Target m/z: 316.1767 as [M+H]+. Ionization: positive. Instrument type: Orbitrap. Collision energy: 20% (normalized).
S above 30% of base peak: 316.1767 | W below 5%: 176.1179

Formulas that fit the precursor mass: C12H26FNO7 (+0.3 ppm), C16H21N5O2 (-0.3 ppm), C16H29NOS2 (+1.2 ppm), C11H21F4N5O (+3.8 ppm), C15H25NO6 (+3.9 ppm); 12 CHNOPSFCl formulas within 5 ppm
So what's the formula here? C16H21N5O2
Best-matching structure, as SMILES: O=C1CN(C2CCN(c3cc(C)ncn3)CC2)C(=O)N1C1CC1
Best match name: 3-cyclopropyl-1-[1-(6-methylpyrimidin-4-yl)piperidin-4-yl]imidazolidine-2,4-dione
